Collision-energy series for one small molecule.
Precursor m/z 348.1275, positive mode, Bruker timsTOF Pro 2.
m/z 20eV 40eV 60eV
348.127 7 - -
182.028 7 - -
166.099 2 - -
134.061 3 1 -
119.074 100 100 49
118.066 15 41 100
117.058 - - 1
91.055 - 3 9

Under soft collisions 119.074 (C8H9N+) leads; under hard collisions 118.066 (C8H8N+) leads.
Which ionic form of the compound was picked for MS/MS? [M+H]+
Determine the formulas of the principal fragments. 119.074 C8H9N+, 118.066 C8H8N+
MolecularFormula: C18H21NO4S
Structure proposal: c12ccccc1CCN2S(=O)(=O)c1cc(OCC)ccc1OCC
